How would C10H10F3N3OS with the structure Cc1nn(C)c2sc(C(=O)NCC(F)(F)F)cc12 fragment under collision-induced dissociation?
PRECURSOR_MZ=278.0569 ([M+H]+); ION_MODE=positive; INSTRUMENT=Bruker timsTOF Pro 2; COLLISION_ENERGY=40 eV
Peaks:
> 30 %: 106.0104 [C3H2F2NO+]; 110.0077; 112.0223; 119.0609; 124.0221; 135.0141 [C7H5NS+]; 136.0222; 151.0332; 152.0398 [C7H8N2S+]; 162.0015 [C8H4NOS+]; 179.0282 [C8H7N2OS+]; 261.0304 [C10H8F3N2OS+]
